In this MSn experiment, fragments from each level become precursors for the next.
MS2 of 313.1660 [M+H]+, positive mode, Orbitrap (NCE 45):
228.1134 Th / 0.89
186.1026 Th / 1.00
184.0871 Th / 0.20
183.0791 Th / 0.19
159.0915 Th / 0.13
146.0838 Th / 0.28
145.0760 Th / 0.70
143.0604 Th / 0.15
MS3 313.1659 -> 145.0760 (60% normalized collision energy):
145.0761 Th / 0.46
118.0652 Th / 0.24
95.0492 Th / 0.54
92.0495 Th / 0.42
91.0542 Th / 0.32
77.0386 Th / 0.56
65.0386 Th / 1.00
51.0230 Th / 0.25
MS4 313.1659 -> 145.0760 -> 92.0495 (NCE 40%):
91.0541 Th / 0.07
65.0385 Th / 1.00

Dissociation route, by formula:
C17H21N4O2+ -(C8H12N2O2)-> C9H9N2+ -(C3H3N)-> C6H6N+
Q: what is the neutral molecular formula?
C17H20N4O2
Give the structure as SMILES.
Cc1nc2ccccc2nc1N1CCOC(C(=O)NC2CC2)C1
